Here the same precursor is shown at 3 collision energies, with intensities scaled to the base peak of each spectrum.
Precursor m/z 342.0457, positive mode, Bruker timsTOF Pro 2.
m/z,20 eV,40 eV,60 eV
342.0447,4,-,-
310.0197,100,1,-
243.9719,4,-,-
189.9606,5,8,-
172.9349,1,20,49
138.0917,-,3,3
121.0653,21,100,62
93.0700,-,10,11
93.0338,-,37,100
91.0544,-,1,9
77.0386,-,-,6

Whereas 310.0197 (C12H13BrN3O2+) is the most intense fragment under gentle conditions, 93.0338 (C6H5O+) prevails under harsh ones.
What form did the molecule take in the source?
[M+H]+
Which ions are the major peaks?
310.0197 C12H13BrN3O2+, 172.9349 C4H2BrN2O+, 121.0653 C8H9O+, 93.0700 C7H9+, 93.0338 C6H5O+
Write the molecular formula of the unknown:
C13H16BrN3O3
SMILES:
COC(=O)C1C2CCC(C2)C1NC(=O)c1[nH]ncc1Br
